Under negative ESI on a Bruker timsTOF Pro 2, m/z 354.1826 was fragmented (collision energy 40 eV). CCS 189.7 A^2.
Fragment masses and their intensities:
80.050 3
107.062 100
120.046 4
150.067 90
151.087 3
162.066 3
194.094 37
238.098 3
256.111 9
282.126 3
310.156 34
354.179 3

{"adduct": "[M-H]-", "neutral_mass": "355.1896", "fragments": "194.094 C9H12N3O2-, 150.067 C7H8N3O-, 107.062 C6H7N2-", "formula": "C20H25N3O3", "rdbe": "10", "groups": "amide; benzene ring; pyrazole", "smiles": "C1(Oc2ccccc2CNC(=O)c2n[nH]c3c2CC(C)OC3C)CCC1"}
